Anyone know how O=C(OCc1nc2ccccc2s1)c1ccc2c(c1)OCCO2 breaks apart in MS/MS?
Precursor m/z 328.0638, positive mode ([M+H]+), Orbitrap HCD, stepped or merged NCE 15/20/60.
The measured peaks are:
44.9792   10, 79.0539   2, 104.0491   5, 107.0124   6, 148.0213   54, 153.0542   4, 163.0388   100, 310.0535   6, 328.0638   15
